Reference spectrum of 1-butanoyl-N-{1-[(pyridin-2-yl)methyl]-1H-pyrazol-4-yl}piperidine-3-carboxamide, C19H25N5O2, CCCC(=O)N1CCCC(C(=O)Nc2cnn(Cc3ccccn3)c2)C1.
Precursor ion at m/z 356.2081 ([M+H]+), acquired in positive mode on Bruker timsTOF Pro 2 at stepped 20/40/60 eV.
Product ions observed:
strong (>30%): 84.0811 112.0766 175.0985 286.1661 356.2082
medium (5-30%): 154.1233 182.1181 268.1563
